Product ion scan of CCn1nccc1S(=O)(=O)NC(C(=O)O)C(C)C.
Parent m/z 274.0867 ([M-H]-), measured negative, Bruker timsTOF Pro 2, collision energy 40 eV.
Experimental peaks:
174.035	100
159.023	8
146.003	74
95.061	24
82.041	2
77.965	23
68.050	2
67.030	26
CCS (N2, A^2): 155.8
